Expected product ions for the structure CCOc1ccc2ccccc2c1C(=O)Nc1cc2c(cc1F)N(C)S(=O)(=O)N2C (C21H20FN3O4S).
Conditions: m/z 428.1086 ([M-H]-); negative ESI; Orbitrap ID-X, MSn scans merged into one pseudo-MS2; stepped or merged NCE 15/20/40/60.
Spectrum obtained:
M/Z	int	ion
143.0500	0.353	C10H7O-
166.0783	0.276	C8H9FN3-
168.0454	0.127	C11H6NO-
190.0419	0.132
299.0698	0.116
300.0776	0.133
312.0775	0.142
314.0933	0.526	C19H12N3O2-
315.1011	0.140
316.1088	0.089	C19H14N3O2-
344.1401	0.194	C21H18N3O2-
364.1464	1.000	C21H19FN3O2-
